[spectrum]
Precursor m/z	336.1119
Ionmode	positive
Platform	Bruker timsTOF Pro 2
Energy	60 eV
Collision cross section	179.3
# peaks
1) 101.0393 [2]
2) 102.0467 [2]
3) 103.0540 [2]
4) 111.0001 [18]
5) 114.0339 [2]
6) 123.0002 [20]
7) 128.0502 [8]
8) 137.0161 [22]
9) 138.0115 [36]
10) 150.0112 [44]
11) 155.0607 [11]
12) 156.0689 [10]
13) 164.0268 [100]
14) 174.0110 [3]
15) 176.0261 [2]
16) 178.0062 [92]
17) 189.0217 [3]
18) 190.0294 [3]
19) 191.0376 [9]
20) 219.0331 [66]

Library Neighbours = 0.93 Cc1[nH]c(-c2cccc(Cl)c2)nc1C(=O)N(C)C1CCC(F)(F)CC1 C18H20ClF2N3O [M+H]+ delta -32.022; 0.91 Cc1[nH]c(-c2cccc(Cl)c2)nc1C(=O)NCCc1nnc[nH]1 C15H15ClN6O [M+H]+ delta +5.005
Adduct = [M+H]+
Candidate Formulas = C13H21NO7S (+2.2 ppm), C16H18ClN3O3 (+2.8 ppm), C8H23Cl2N7OS (-4.7 ppm), C20H18NO2P (-8.6 ppm), C13H19ClF5NO (-8.7 ppm); 74 CHNOPSFCl formulas within 10 ppm
Formula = C16H18ClN3O3
Smiles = Cc1[nH]c(-c2cccc(Cl)c2)nc1C(=O)N(C)C1COCC1O
